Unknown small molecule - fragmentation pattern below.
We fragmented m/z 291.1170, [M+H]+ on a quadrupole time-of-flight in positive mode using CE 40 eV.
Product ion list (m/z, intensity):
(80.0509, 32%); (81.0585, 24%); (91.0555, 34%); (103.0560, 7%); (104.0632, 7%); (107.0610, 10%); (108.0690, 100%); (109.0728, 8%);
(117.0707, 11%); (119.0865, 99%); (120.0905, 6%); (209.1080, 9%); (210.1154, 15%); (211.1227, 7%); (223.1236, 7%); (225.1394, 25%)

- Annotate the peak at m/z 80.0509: C5H6N+
- Neutral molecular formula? C15H18N2O2S
- What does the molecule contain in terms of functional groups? aniline nitrogen, sulfonamide, benzene ring, pyridine
- Report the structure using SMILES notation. Cc1ccnc(NS(=O)(=O)c2ccc(C)c(C)c2C)c1
